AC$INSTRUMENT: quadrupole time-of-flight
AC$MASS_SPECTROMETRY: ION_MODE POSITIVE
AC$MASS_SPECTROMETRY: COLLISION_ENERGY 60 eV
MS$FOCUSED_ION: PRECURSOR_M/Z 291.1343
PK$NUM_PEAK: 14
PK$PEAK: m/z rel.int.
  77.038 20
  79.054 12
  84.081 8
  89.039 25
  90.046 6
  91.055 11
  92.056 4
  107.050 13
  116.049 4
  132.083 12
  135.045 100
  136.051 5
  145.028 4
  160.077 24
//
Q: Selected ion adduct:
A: [M+H]+
Q: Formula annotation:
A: C15H18N2O4
Q: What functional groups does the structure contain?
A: carboxylic acid, amide, lactam, benzene ring, piperazine
Q: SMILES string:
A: CC1(C)C(=O)NCCN1C(=O)Cc1cccc(C(=O)O)c1
